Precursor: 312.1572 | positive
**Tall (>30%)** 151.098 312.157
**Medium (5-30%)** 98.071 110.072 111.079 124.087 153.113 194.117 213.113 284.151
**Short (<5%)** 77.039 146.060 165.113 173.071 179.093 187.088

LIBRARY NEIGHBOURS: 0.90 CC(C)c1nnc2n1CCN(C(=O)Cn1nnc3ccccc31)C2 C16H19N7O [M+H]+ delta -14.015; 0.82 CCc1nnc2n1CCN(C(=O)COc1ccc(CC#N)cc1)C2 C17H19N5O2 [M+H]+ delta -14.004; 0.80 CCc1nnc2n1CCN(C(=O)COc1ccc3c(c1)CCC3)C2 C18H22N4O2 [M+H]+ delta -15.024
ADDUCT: [M+H]+
NEUTRAL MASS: 311.1495
FORMULA: C15H17N7O
DIAGNOSTIC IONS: 77.039 = phenyl
SMILES: CCc1nnc2n1CCN(C(=O)Cn1nnc3ccccc31)C2
INSTRUMENT: Bruker timsTOF Pro 2
COLLISION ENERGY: stepped 20/40/60 eV
CCS: 167.4
